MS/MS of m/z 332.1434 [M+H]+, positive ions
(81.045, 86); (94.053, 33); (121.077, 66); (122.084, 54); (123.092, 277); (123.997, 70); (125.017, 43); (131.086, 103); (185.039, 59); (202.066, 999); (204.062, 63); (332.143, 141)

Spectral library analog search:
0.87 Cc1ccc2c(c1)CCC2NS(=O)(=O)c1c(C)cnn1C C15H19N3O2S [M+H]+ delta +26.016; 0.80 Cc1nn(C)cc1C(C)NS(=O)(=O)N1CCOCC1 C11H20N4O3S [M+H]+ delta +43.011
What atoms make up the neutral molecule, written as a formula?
C17H21N3O2S
Total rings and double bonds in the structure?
9
Identify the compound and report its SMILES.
Cc1ccc2c(c1)CCC2NS(=O)(=O)c1cnn2c1CCCC2
Instrument:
Bruker timsTOF Pro 2
Collision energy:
20/40/60 eV combined
Collision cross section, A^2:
173.9
